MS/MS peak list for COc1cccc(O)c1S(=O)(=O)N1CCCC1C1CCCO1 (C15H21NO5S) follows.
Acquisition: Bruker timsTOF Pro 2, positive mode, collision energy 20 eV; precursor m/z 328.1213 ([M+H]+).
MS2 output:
(124.1125 23) (C8H14N+), (140.1076 34) (C8H14NO+), (142.1232 100) (C8H16NO+)
(204.0696 94) (C8H14NO3S+), (216.0331 15) (C8H10NO4S+), (328.1219 64) (C15H22NO5S+)
